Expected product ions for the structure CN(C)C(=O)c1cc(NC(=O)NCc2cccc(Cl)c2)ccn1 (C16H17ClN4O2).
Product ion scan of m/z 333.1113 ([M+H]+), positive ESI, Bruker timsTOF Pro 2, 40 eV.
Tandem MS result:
strong (>30%): 93.045 [C5H5N2+] 119.025 [C6H3N2O+]
medium (5-30%): 121.040 [C6H5N2O+] 125.016 [C7H6Cl+] 147.020 [C7H3N2O2+] 166.098 [C8H12N3O+] 192.078 [C9H10N3O2+]
weak (<5%): 111.056 137.036 217.053 231.032 260.059 [C13H11ClN3O+]
